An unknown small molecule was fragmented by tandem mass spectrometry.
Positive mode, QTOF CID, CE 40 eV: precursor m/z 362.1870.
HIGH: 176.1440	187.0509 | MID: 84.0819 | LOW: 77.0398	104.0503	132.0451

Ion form [M+H]+; neutral M computed as 362.1870 - 1.0073 = 361.1797.
59 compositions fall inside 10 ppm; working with C22H23N3O2 (+1.9 ppm; RDBE 13).
Subformula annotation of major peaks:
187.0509 C10H7N2O2+, loss of C12H17N
176.1440 C12H18N+, loss of C10H6N2O2
84.0819 C5H10N+, loss of C17H14N2O2; tetrahydropyridinium (piperidine type)
Possible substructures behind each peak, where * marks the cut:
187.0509 *C(=O)c1nn(-c2ccccc2)cc1O
176.1440 *N1CCC(c2ccccc2C)CC1
84.0819 *C1CCN(*)CC1
ID: Cc1ccccc1C1CCN(C(=O)c2nn(-c3ccccc3)cc2O)CC1  FORMULA: C22H23N3O2
